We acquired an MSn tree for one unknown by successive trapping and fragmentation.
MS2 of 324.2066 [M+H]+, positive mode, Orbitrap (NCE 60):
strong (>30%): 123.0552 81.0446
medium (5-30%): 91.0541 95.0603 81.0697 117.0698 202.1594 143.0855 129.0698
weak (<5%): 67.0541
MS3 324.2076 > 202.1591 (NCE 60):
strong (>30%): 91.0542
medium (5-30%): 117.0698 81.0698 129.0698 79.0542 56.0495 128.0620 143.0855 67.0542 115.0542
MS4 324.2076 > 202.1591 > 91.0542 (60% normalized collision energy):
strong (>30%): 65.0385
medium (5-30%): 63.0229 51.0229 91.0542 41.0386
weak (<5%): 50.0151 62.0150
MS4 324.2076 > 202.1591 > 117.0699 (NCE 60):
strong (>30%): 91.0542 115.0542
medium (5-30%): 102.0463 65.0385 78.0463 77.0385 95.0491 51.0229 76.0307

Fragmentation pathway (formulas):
C20H26N3O+ -(C6H6N2O)-> C14H20N+ -(C7H13N)-> C7H7+
C20H26N3O+ -(C6H6N2O)-> C14H20N+ -(C5H11N)-> C9H9+
What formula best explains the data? C20H25N3O. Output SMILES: O=C(CCc1ncc[nH]1)N1C2CCC1CC(Cc1ccccc1)C2.
